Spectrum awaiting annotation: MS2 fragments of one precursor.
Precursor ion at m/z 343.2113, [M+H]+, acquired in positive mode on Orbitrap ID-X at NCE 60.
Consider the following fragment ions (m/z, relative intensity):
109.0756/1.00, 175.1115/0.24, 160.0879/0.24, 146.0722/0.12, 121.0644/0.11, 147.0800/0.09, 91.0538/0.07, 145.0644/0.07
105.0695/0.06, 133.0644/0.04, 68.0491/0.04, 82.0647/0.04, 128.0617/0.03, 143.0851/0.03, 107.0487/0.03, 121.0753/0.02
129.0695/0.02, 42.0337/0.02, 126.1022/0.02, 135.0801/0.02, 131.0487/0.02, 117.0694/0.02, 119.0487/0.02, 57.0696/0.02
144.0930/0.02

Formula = C19H26N4O2
Smiles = COc1cccc2c1CCCC(NC(=O)NCCc1cnn(C)c1)C2
